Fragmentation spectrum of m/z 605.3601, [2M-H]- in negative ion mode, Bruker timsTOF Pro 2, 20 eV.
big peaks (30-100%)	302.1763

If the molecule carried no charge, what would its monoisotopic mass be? 303.1834
Which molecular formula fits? C18H25NO3
Any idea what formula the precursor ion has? C36H49N2O6-
